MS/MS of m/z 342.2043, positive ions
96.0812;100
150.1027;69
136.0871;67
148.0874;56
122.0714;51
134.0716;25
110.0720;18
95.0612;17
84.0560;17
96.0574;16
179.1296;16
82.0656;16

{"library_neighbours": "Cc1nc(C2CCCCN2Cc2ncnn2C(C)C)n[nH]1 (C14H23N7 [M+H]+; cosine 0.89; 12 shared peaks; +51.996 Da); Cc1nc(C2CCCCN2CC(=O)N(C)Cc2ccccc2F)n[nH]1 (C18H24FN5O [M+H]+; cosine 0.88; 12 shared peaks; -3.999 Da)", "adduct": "[M+H]+", "formula": "C17H23N7O", "fragments": "150.1027 C8H12N3+; 148.0874 C8H10N3+; 136.0871 C7H10N3+; 122.0714 C6H8N3+; 96.0812 C6H10N+", "groups": "tertiary amine; piperidine; pyrazole", "smiles": "Cc1nc(C2CCCCN2Cc2cc(-c3cnn(C)c3C)no2)n[nH]1", "instrument": "Bruker timsTOF Pro 2", "collision_energy": "60 eV", "ccs": "189.8"}
